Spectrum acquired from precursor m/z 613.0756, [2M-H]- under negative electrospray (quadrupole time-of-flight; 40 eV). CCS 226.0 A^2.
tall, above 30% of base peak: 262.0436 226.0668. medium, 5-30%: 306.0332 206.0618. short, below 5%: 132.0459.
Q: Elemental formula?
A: C15H11ClFNO3
Q: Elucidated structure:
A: C(=O)(Nc1cccc(CC(=O)O)c1)c1ccc(F)cc1Cl
